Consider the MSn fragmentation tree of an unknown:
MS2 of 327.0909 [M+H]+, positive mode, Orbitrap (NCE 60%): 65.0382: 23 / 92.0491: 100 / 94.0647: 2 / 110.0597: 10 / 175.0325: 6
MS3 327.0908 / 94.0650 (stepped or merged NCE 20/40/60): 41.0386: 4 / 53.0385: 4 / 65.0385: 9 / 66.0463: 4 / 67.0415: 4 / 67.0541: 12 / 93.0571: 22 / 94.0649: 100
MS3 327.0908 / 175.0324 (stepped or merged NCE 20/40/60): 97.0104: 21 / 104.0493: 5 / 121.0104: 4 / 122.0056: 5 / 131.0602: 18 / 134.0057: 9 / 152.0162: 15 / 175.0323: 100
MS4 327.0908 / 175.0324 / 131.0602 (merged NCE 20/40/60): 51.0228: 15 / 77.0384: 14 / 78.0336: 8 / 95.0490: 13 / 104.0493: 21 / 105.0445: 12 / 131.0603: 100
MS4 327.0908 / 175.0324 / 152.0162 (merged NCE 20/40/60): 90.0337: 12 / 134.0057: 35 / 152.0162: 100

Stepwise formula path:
C16H15N4O2S+, minus C10H7N3O2S gives C6H8N+
C16H15N4O2S+, minus C7H8N2O2 gives C9H7N2S+, minus CS gives C8H7N2+
1. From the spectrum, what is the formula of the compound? C16H14N4O2S
2. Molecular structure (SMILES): O=C(NCc1nccnc1-c1cccs1)OCc1cccnc1
